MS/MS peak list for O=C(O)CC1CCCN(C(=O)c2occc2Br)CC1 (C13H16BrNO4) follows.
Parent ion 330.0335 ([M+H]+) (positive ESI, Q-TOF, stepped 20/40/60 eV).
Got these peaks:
#m/z,intensità,assegnazione
116.9339,0.10,C3H2Br+
144.9288,0.03,C4H2BrO+
172.9236,1.00,C5H2BrO2+
267.9970,0.07,C11H11BrNO2+
312.0235,0.27,C13H15BrNO3+
330.0337,0.15,C13H17BrNO4+
CCS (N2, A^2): 161.7
